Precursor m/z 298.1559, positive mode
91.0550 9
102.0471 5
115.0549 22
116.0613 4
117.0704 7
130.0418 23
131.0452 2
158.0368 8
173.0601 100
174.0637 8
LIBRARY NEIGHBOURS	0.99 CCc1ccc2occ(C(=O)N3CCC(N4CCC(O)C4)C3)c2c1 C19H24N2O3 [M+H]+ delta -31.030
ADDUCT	[M+H]+
FORMULA	C17H19N3O2
PRECURSOR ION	C17H20N3O2+
FRAGMENTS	173.0601 C11H9O2+; 117.0704 C9H9+; 115.0549 C9H7+; 102.0471 C8H6+; 91.0550 C7H7+
SMILES	CCc1ccc2occ(C(=O)NCCCn3ccnc3)c2c1
INSTRUMENT	Bruker timsTOF Pro 2
COLLISION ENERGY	60 eV
CCS	177.7
